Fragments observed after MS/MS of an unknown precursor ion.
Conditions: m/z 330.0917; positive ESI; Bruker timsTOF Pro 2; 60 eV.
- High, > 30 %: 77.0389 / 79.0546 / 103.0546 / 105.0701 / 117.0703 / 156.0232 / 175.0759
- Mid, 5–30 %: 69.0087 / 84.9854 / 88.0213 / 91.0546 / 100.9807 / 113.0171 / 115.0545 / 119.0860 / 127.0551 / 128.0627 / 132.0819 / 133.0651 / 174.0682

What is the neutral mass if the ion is [M+H]+? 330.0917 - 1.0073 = 329.0844 Da.
Exam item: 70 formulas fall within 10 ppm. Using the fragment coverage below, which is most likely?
C13H16FN3O4S -0.4 ppm, 98%
C9H15N9OS2 +1.0 ppm, 86%
C8H17ClFN7O2S +2.2 ppm, 87%
C16H15N3O3S +3.1 ppm, 97%
C11H16ClN7OS +5.7 ppm, 97%
Candidate C16H15N3O3S preferred (+3.1 ppm, RDBE 11); candidates such as C13H16FN3O4S achieve the same coverage only with more heteroatom kinds.
Here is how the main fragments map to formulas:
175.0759 C11H11O2+, loss of C5H5N3OS
156.0232 C5H6N3OS+, loss of C11H10O2
133.0651 C9H9O+, loss of C7H7N3O2S
128.0627 C10H8+, loss of C6H8N3O3S
117.0703 C9H9+, loss of C7H7N3O3S
115.0545 C9H7+, loss of C7H9N3O3S
113.0171 C4H5N2S+, loss of C12H11NO3
84.9854 C2HN2S+, loss of C14H15NO3
77.0389 C6H5+, loss of C10H11N3O3S; phenyl
Likely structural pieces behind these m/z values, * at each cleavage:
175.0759 *c1cc(=O)c2cc(C)cc(C)c2o1
156.0232 *C(=O)Nc1nnc(CC)s1
113.0171 *c1nnc(CC)s1
84.9854 *c1nnc(*)s1
It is N-(5-ethyl-1,3,4-thiadiazol-2-yl)-6,8-dimethyl-4-oxo-4H-chromene-2-carboxamide, C16H15N3O3S; SMILES string c1(C)cc(C)c2oc(C(=O)Nc3nnc(CC)s3)cc(=O)c2c1.
